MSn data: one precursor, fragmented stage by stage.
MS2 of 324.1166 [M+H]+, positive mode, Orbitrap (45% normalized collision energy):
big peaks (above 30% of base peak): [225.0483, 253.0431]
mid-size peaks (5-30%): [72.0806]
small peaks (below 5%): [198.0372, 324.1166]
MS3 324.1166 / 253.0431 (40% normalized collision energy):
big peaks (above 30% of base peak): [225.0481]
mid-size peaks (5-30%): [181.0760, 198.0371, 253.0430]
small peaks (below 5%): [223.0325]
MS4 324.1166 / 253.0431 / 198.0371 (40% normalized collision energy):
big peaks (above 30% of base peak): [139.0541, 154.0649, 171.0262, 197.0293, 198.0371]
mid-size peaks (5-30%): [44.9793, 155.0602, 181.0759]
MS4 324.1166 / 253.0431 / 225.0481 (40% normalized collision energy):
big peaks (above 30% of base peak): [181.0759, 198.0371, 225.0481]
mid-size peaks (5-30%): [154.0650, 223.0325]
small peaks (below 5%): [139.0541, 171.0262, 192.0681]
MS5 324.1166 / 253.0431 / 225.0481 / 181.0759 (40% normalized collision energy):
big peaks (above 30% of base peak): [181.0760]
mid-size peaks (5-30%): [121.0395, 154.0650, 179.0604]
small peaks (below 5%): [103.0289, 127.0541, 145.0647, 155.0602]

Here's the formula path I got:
C18H18N3OS+, minus C4H9N gives C14H9N2OS+, minus C2HNO gives C12H8NS+
C18H18N3OS+, minus C4H9N gives C14H9N2OS+, minus CO gives C13H9N2S+, minus CS gives C12H9N2+
Q: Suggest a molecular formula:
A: C18H17N3OS
Q: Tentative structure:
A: Nc1c(C(=O)N2CCCC2)sc2nc(-c3ccccc3)ccc12
